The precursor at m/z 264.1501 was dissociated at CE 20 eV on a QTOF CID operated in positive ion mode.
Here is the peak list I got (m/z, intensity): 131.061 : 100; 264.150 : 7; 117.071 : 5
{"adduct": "[M+H]+", "neutral_mass": "263.1422", "candidate_formulas": "C17H17N3 (+2.2 ppm), C9H18F5N3 (+2.8 ppm), C7H15F2N9 (+3.7 ppm), C11H19F2N3O2 (-6.5 ppm), C13H23ClFNO (-9.1 ppm); 9 CHNOPSFCl formulas within 10 ppm", "formula": "C17H17N3", "fragments": "131.061 C8H7N2+; 117.071 C9H9+", "smiles": "c1ccc2c(c1)CC2CNCc1cccc2cn[nH]c12", "name": "({bicyclo[4.2.0]octa-1,3,5-trien-7-yl}methyl)[(1H-indazol-7-yl)methyl]amine"}
